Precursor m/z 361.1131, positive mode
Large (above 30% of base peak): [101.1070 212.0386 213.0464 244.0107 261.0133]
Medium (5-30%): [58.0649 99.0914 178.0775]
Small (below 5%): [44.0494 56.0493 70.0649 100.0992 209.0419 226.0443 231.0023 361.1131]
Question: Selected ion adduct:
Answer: [M+H]+
Question: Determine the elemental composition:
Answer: C19H21ClN2OS
Question: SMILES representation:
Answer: CN1CCN(C2Cc3ccccc3[S+]([O-])c3ccc(Cl)cc32)CC1
Question: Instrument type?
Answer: Orbitrap ID-X
Question: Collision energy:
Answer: 45% (normalized)
